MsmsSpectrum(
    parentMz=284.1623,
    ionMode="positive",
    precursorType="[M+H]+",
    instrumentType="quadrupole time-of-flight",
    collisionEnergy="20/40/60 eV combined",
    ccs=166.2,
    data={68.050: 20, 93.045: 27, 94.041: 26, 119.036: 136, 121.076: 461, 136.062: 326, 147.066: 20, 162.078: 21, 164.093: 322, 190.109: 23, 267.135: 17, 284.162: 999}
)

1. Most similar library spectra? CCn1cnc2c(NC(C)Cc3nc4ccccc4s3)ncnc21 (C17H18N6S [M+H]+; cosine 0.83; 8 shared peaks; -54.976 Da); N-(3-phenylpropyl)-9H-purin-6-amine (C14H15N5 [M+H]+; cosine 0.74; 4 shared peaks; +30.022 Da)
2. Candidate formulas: C14H17N7 (+1.7 ppm), C13H21F4NO (-3.2 ppm), C13H21N3O4 (+6.4 ppm); 18 CHNOPSFCl formulas within 10 ppm
3. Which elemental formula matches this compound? C14H17N7
4. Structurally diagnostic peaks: 136.062 = protonated adenine
5. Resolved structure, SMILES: CCn1cnc2c(NC(C)c3nccc(C)n3)ncnc21
